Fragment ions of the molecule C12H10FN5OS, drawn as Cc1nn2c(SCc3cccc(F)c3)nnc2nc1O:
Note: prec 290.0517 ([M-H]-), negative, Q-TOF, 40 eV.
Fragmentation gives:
- > 30 %: 139.980 181.007 [C5H3N5OS-]
- 5–30 %: 109.016
- ≤ 5 %: 83.977
